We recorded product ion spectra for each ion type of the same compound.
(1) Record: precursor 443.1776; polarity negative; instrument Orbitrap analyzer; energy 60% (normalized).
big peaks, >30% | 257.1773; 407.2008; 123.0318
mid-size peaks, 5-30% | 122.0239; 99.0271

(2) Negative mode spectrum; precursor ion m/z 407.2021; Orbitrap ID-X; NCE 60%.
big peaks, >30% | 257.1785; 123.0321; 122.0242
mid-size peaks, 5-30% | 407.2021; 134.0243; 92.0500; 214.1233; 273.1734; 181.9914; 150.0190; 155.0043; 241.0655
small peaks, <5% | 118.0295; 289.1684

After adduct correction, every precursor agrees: 408.2082 from 443.1776 as [M+Cl]-, 408.2094 from 407.2021 as [M-H]-.
What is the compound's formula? C21H32N2O4S. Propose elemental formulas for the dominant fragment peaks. from the [M-H]- precursor, 257.1785 C17H23NO-, 214.1233 C14H16NO-, 181.9914 C7H4NO3S-, 155.0043 C6H5NO2S-, 92.0500 C6H6N-. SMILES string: C(C)CCC1CCC(C(=O)Nc2ccc(S(=O)(=O)N3CCOCC3)cc2)CC1.
